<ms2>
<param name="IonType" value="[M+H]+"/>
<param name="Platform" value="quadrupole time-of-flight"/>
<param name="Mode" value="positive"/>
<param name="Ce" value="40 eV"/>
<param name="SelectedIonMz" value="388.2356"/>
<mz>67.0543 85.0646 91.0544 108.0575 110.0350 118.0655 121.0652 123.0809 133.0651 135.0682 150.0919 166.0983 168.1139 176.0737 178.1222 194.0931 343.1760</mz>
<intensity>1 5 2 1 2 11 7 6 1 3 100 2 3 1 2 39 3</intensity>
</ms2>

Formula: C20H29N5O3
Smiles: COc1cccc(C(CNC(=O)Nc2cnn(CC3CCCO3)c2)N(C)C)c1
